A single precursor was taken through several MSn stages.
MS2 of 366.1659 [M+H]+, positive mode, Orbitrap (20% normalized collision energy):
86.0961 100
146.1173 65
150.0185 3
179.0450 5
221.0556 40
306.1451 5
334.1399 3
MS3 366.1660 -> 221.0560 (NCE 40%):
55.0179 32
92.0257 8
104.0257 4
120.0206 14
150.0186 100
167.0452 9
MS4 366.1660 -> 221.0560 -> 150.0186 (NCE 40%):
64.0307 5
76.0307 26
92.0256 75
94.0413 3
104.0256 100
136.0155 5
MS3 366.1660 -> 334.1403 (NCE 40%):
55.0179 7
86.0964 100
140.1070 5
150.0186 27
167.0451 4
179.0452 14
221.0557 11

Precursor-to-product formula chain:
C17H24N3O6+ -(C7H15NO2)-> C10H9N2O4+ -(C3H5NO)-> C7H4NO3+
C17H24N3O6+ -(CH4O)-> C16H20N3O5+
Q: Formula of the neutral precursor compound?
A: C17H23N3O6
Q: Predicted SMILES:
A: COC(=O)C(CC(C)C)NC(=O)CCNC(=O)c1ccc([N+](=O)[O-])cc1
